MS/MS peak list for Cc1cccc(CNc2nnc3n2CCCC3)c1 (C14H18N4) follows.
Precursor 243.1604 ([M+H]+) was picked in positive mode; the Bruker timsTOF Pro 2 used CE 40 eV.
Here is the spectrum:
**> 30 %** 105.0701
**5–30 %** 77.0386 79.0543 103.0543
CCS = 157.4
